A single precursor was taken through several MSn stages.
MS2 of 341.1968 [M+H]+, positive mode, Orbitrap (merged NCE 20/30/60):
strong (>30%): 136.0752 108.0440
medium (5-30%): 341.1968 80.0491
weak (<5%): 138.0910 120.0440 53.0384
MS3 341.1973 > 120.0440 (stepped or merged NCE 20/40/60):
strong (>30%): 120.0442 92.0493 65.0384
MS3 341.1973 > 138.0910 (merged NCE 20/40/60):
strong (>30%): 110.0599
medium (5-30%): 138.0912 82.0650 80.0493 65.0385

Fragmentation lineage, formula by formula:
C19H25N4O2+ -(C12H19N3O)-> C7H6NO+
C19H25N4O2+ -(C11H13N3O)-> C8H12NO+
Determine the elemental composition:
C19H24N4O2
Proposed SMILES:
CCOc1ccc(CN2CCN(C(=O)Cc3cccnc3)CC2)cn1
What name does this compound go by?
1-{4-[(6-ETHOXYPYRIDIN-3-YL)METHYL]PIPERAZIN-1-YL}-2-(PYRIDIN-3-YL)ETHAN-1-ONE
